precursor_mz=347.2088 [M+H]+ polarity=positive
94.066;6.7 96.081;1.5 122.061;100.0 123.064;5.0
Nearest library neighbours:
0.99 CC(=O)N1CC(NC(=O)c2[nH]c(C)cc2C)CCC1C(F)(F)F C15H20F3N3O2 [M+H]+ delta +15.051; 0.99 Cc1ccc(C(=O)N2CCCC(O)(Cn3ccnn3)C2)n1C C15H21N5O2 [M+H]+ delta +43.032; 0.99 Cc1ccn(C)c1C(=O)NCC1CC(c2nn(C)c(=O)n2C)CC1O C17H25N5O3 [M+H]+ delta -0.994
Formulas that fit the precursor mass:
C17H31ClN2O3 (-2.3 ppm), C9H28FN8O3P (+2.7 ppm), C18H26N4O3 (+3.0 ppm), C11H23FN10O2 (+7.4 ppm), C13H24F2N8O (-7.5 ppm); 26 CHNOPSFCl formulas within 10 ppm
Formula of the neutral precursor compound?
C18H26N4O3
Report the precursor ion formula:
C18H27N4O3+
List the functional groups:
amide
Predicted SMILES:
Cc1cc(C)c(C(=O)NC(c2nc(C(C)C)no2)C2CCOCC2)[nH]1
Instrument:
Bruker timsTOF Pro 2
Which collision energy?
40 eV
Collision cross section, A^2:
187.8
